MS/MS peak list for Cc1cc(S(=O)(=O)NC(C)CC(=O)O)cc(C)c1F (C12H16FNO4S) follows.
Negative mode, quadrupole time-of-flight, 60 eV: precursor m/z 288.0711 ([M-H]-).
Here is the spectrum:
strong (>30%): 78.974 79.982 138.073
medium (5-30%): 63.963 77.966 139.056 202.035
weak (<5%): 61.971 118.066
